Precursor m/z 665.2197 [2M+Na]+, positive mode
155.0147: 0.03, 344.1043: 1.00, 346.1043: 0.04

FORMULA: C15H19N3O3S
GROUPS: amide, methoxy, thiophene
SMILES: COCc1ccsc1C(=O)NC(C)(c1noc(C)n1)C1CC1
INSTRUMENT: Bruker timsTOF Pro 2
COLLISION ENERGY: stepped 20/40/60 eV
CCS: 243.4
